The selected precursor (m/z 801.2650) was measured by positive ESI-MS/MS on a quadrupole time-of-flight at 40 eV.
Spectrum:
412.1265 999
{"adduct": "[2M+Na]+", "neutral_mass": "389.1376", "formula": "C22H19N3O4", "precursor_ion": "C44H38N6NaO8+", "fragments": "412.1265 C22H19N3NaO4+"}
